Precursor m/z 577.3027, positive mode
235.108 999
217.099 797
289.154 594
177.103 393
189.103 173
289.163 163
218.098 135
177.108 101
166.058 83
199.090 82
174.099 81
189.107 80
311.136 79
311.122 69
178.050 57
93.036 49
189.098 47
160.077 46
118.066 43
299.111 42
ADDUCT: [2M+H]+
NEUTRAL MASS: 288.1474
FORMULA: C16H20N2O3
FRAGMENTS: 289.154 C16H21N2O3+; 235.108 C12H15N2O3+; 199.090 C12H11N2O+; 189.103 C11H13N2O+; 178.050 C9H8NO3+; 177.103 C10H13N2O+; 174.099 C7H14N2O3+; 93.036 C6H5O+
SMILES: CC1CN(C(=O)COCC2CC2)c2ccccc2C(=O)N1
INSTRUMENT: Bruker timsTOF Pro 2
COLLISION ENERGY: 40 eV
CCS: 226.8
